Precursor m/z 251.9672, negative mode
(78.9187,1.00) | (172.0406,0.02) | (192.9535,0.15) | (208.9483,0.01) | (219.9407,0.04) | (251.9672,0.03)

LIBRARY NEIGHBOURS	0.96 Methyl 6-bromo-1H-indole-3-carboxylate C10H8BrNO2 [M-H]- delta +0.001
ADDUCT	[M-H]-
FORMULA	C10H8BrNO2
FRAGMENTS	219.9407 C9H3BrNO-, 192.9535 C8H4BrN-, 78.9187 Br-
DIAGNOSTIC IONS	78.9187 = bromide
CLASS	Organoheterocyclic compounds > Indoles and derivatives
GROUPS	ester; methoxy; benzene ring; indole; aryl bromide
SMILES	COC(=O)c1c[nH]c2ccc(Br)cc12
INSTRUMENT	Orbitrap ID-X
COLLISION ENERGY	NCE 60%
